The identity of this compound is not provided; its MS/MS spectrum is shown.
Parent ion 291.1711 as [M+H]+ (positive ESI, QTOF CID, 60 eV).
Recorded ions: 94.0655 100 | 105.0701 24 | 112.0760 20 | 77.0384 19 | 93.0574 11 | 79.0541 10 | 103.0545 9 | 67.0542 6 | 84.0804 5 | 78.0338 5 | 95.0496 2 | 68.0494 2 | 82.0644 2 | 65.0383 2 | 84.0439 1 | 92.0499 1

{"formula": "C16H22N2O3", "smiles": "COCc1cccc(CNC(=O)C2CC3OCCC3N2)c1", "name": "rac-(3aR,5R,6aR)-N-{[3-(methoxymethyl)phenyl]methyl}-hexahydro-2H-furo[3,2-b]pyrrole-5-carboxamide"}
